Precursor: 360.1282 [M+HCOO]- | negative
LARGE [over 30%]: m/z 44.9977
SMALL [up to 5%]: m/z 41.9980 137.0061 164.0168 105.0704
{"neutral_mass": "315.1293", "candidate_formulas": "C10H23ClFN5OS (+1.3 ppm), C16H15F2N5 (+1.4 ppm), C12H20F3NO5 (+2.0 ppm), C18H21NO2S (+2.2 ppm), C13H22ClN5S (+4.9 ppm); 17 CHNOPSFCl formulas within 5 ppm", "formula": "C18H21NO2S", "fragments": "41.9980 CNO-", "smiles": "C(C(=O)NCC(O)c1ccc(SC)cc1)c1cccc(C)c1", "instrument": "Orbitrap ID-X", "collision_energy": "NCE 60%"}
